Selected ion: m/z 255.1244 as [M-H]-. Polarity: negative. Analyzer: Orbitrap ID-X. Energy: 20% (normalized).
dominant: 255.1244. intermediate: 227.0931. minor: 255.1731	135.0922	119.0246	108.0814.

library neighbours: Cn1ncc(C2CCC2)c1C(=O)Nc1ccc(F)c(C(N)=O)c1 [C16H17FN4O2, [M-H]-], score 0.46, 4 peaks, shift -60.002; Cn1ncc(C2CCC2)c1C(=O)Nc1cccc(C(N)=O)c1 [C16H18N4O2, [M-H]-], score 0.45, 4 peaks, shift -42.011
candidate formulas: C14H24S2 (-1.0 ppm), C9H16F4N4 (+2.2 ppm), C14H16N4O (-2.9 ppm), C11H22F2O2S (+3.2 ppm), C6H18ClFN8 (-4.0 ppm); 8 CHNOPSFCl formulas within 5 ppm
formula: C14H16N4O
fragments: 227.0931 C12H11N4O-, 135.0922 C8H11N2-
groups: amide, pyridine, pyrazole
smiles: Cn1ncc(C2CCC2)c1C(=O)Nc1ccncc1
